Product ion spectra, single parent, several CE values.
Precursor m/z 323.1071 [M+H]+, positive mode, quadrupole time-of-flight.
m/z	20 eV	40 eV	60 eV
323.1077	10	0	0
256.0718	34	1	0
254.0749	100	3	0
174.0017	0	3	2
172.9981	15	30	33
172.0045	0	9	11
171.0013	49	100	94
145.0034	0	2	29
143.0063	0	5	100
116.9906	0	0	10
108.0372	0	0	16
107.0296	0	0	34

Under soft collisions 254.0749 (C13H14ClFNO+) leads; under hard collisions 143.0063 (C7H5ClF+) leads.
Q: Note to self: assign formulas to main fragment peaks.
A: 254.0749 C13H14ClFNO+; 171.0013 C8H5ClFO+; 143.0063 C7H5ClF+; 108.0372 C7H5F+; 107.0296 C7H4F+
Q: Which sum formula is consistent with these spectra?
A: C15H16ClFN4O
Q: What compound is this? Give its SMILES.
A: Cc1ccc(C(=O)N2CCCC(n3ccnn3)C2)c(F)c1Cl
